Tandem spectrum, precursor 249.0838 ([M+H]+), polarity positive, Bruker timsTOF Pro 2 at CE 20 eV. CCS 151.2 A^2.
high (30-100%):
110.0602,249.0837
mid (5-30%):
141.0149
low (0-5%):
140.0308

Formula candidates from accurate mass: C15H14ClF (-1.1 ppm), C13H10F2N2O (+1.6 ppm), C8H8N8O2 (-2.0 ppm), C8H13FN4O2S (+8.9 ppm); 19 CHNOPSFCl formulas within 10 ppm. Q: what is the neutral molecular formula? C13H10F2N2O. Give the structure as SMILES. Cc1cnccc1NC(=O)c1c(F)cccc1F.
